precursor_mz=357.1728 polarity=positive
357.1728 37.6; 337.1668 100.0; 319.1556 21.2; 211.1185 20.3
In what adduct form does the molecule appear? [M+H]+
Possible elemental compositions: C16H22F2N4O3 (-1.3 ppm), C12H29N4O4PS (+2.3 ppm), C15H26F2O7 (+2.4 ppm), C11H28N6O3S2 (-2.5 ppm), C15H29FO6S (-3.8 ppm); 30 CHNOPSFCl formulas within 5 ppm
Molecular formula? C16H22F2N4O3
Formula, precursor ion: C16H23F2N4O3+
What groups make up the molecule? amide, morpholine, pyrazole
Suggested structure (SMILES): O=C(Nc1ccn(CC(=O)N2CCOCC2)n1)C1CCC(F)(F)CC1
Instrument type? Orbitrap ID-X
Which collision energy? NCE 30
